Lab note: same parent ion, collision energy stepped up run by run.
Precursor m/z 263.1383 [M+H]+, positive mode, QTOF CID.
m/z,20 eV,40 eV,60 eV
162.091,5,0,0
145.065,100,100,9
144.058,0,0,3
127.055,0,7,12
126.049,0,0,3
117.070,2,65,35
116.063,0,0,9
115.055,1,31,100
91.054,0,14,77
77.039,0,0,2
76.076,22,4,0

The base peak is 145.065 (C10H9O+) when the collision energy is low and 115.055 (C9H7+) when it is high.
Fragments	145.065 C10H9O+; 127.055 C10H7+; 117.070 C9H9+; 115.055 C9H7+; 91.054 C7H7+; 76.076 C3H10NO+
Formula	C14H18N2O3
Smiles	CC(CO)NC(=O)NC(C)c1cc2ccccc2o1
